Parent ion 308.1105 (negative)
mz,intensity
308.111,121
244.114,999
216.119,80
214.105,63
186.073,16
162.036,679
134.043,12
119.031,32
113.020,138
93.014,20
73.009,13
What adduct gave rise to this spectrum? [M-H]-
Possible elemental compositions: C16H17F2NO3 (+0.4 ppm), C14H19F4NS (+1.1 ppm), C14H14F3N5 (-7.6 ppm), C10H20ClN5O4 (-8.4 ppm), C14H19N3O3S (+9.9 ppm); 34 CHNOPSFCl formulas within 10 ppm
Give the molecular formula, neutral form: C16H17F2NO3
Inferred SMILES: O=C(O)C1CC2CCCCC2N1C(=O)c1cccc(F)c1F
Which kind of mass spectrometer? Bruker timsTOF Pro 2
CE: stepped 20/40/60 eV
CCS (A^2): 179.6
